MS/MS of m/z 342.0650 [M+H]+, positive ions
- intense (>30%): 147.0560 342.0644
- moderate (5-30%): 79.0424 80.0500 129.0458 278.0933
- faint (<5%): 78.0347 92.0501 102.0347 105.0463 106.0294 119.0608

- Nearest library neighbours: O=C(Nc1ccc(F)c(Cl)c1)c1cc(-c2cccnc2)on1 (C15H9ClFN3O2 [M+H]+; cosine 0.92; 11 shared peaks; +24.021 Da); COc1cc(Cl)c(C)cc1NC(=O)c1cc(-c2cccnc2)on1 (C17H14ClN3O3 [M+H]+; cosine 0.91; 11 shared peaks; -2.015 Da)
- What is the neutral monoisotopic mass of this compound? 341.0567
- Formula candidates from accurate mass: C15H11N5O3S (-1.6 ppm), C17H12ClN3O3 (+2.9 ppm), C12H12ClF4N3O2 (+6.8 ppm), C12H14F3NO5S (+9.5 ppm); 103 CHNOPSFCl formulas within 10 ppm
- Molecular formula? C17H12ClN3O3
- Ion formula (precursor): C17H13ClN3O3+
- Total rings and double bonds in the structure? 13
- Candidate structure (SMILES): O=C(Nc1cc(Cl)cc2c1OCC2)c1cc(-c2cccnc2)on1
- Instrument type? Bruker timsTOF Pro 2
- Collision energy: stepped 20/40/60 eV
- Collision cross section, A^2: 195.0
